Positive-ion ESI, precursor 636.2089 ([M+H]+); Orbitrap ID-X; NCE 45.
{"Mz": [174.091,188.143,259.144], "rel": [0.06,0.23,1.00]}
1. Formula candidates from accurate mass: C21H44F2NO12PS2 (+0.9 ppm), C29H32F3N5O6S (-1.4 ppm), C23H32ClF2N9O8 (-2.2 ppm), C32H28F3N5O6 (+3.9 ppm); 427 CHNOPSFCl formulas within 5 ppm
2. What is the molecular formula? C29H32F3N5O6S
3. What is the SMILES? Cc1cc(N2C(=O)NC(=O)C2(C)C)cc(C)c1CCS(=O)(=O)N1CCC2(CC1)N=C(c1ccc(OC(F)(F)F)cc1)NC2=O
